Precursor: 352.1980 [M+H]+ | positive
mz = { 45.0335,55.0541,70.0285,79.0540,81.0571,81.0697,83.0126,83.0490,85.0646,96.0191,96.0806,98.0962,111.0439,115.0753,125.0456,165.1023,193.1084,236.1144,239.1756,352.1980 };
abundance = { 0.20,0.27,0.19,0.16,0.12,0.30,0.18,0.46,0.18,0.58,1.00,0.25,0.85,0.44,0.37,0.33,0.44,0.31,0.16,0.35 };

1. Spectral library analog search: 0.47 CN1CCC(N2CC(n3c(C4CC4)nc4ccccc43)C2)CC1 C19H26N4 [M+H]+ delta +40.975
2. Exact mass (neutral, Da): 351.1907
3. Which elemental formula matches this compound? C16H25N5O4
4. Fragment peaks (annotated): 115.0753 C6H11O2+, 111.0439 C6H7O2+, 96.0806 C6H10N+, 96.0191 C3H2N3O+, 83.0490 C5H7O+
5. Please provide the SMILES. CC1CC(NC(=O)C2(OC)CCCOC2)CCN1C(=O)c1cn[nH]n1
6. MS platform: Orbitrap ID-X, MSn scans merged into one pseudo-MS2
7. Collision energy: merged NCE 20/30/40/60
